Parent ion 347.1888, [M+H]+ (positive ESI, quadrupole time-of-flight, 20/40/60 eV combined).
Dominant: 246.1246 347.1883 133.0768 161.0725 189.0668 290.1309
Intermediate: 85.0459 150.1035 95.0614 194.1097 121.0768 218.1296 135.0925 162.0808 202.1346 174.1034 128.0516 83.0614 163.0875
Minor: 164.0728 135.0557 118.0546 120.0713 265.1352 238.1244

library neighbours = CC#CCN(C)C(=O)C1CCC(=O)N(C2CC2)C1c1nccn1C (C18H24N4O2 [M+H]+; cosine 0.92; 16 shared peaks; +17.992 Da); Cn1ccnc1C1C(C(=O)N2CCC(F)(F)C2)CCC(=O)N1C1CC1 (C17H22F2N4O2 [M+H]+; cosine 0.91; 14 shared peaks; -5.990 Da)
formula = C18H23FN4O2
rdbe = 9
groups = amide, lactam, imidazole
smiles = Cn1ccnc1C1C(C(=O)N2CCC=C(F)C2)CCC(=O)N1C1CC1
